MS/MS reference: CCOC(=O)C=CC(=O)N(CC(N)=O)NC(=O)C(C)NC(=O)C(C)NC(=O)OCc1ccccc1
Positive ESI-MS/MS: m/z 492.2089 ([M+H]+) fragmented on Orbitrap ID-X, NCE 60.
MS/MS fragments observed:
strong (>30%): 91.0540 [C7H7+]
medium (5-30%): 99.0075 [C4H3O3+]
weak (<5%): 44.0494 [C2H6N+] 65.0384 127.0389 [C6H7O3+] 134.0964 [C9H12N+]
